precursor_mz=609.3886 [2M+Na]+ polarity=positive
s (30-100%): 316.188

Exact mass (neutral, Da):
293.1991
Elemental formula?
C17H27NO3
Precursor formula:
C34H54N2NaO6+
Instrument:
Bruker timsTOF Pro 2
Which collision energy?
20 eV
Collision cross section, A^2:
250.8
